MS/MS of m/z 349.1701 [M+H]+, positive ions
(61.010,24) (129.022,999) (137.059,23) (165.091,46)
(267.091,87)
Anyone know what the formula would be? C17H24N4O2S. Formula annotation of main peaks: 267.091 C11H15N4O2S+, 165.091 C10H13O2+, 129.022 C3H5N4S+. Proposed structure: CCOc1ccc(OCCSc2nnnn2C2CCCCC2)cc1. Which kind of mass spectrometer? Orbitrap ID-X. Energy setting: 30% (normalized).
